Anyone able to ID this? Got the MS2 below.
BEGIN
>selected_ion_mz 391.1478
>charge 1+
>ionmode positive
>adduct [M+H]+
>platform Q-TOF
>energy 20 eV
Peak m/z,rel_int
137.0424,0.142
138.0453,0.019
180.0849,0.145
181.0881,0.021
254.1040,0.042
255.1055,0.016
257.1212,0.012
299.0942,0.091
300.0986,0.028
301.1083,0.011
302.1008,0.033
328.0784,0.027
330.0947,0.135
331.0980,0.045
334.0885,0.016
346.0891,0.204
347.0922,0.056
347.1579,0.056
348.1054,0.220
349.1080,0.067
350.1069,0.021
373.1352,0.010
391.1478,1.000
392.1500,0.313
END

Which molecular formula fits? C23H22N2O2S. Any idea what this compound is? 2-ethyl-4-{[4-(methylsulfanyl)phenyl]methylidene}-1H,2H,3H,4H-benzo[b]1,6-naphthyridine-10-carboxylic acid. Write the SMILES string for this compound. CCN1CC(=Cc2ccc(SC)cc2)c2nc3ccccc3c(C(=O)O)c2C1.
